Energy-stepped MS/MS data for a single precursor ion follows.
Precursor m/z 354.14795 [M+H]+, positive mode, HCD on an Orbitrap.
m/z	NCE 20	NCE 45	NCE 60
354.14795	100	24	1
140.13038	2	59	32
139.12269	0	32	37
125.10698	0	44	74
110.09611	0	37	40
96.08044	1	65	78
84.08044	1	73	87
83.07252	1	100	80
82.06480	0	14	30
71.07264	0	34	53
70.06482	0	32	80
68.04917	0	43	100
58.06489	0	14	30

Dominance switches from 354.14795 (C16H24N3O4S+) to 68.04917 (C4H6N+) across the collision energy range.
Q: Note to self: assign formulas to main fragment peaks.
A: 140.13038 C8H16N2+; 139.12269 C8H15N2+; 125.10698 C7H13N2+; 110.09611 C7H12N+; 96.08044 C6H10N+; 84.08044 C5H10N+; 83.07252 C5H9N+; 82.06480 C5H8N+
Q: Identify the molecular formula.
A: C16H23N3O4S
Q: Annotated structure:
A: Cc1cc([N+](=O)[O-])c(C)c(S(=O)(=O)N(C)C2CN3CCC2CC3)c1
